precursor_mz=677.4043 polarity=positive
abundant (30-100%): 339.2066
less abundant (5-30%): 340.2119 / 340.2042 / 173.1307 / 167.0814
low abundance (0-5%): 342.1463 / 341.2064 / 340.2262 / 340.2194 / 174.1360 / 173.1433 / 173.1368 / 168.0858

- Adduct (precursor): [2M+H]+
- Identify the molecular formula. C21H26N2O2
- Note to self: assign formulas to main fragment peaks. 339.2066 C21H27N2O2+, 173.1307 C13H17+, 167.0814 C8H11N2O2+
- What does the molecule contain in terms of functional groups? amide; benzene ring; pyridine
- Which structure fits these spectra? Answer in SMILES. CC(C)c1ccc2c(c1)C(NC(=O)CCc1ccc(=O)[nH]c1)CCC2
- Name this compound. 3-(6-oxo-1,6-dihydropyridin-3-yl)-N-[(1S)-7-(propan-2-yl)-1,2,3,4-tetrahydronaphthalen-1-yl]propanamide
- Instrument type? Bruker timsTOF Pro 2
- CE: 40 eV
- Collision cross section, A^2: 259.9
